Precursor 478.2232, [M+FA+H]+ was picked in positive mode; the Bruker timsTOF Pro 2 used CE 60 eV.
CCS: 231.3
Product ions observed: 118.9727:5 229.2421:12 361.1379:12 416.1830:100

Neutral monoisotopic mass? 431.2088
Which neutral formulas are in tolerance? C19H31ClFN5O3 (+1.2 ppm), C14H35Cl2N9S (-2.0 ppm), C22H30ClN5O2 (+3.8 ppm), C14H31F2N7O4S (-5.1 ppm), C23H33N3OS2 (+9.1 ppm); 107 CHNOPSFCl formulas within 10 ppm
Which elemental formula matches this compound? C22H30ClN5O2
Major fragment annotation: 416.1830 C21H27ClN5O2+
Molecular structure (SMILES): CC(C)CN1CC(c2nc(-c3ccc(N4CCCN(C)CC4)c(Cl)c3)no2)CC1=O
